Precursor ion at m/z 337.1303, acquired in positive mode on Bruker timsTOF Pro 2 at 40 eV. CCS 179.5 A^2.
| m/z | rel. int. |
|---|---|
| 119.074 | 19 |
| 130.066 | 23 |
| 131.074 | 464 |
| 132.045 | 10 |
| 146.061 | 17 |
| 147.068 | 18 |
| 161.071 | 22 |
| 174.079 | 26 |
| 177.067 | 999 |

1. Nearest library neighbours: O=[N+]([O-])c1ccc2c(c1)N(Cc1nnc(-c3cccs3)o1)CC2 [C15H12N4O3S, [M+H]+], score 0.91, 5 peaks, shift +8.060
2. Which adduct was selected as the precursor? [M+H]+
3. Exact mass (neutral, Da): 336.1222
4. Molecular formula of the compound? C18H16N4O3
5. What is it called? 3-methyl-2-[(6-nitro-2,3-dihydro-1H-indol-1-yl)methyl]-3,4-dihydroquinazolin-4-one
6. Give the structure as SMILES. Cn1c(CN2CCc3ccc([N+](=O)[O-])cc32)nc2ccccc2c1=O
